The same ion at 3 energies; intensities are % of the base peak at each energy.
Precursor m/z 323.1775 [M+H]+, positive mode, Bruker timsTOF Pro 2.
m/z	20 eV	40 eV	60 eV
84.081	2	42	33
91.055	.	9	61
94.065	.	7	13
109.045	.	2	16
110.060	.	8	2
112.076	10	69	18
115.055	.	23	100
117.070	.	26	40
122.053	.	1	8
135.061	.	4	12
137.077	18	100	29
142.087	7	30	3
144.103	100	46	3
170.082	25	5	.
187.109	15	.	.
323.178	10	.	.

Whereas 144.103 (C7H14NO2+) is the most intense fragment under gentle conditions, 115.055 (C9H7+) prevails under harsh ones.
- Determine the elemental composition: C17H23FN2O3
- Best-matching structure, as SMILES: COC(=O)C1CCN(C(=O)NC(C)c2ccc(C)c(F)c2)CC1
